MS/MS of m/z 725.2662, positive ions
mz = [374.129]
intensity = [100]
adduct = [2M+Na]+
formula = C17H19F2N3O3
instrument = Bruker timsTOF Pro 2
collision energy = 20/40/60 eV combined
ccs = 255.8
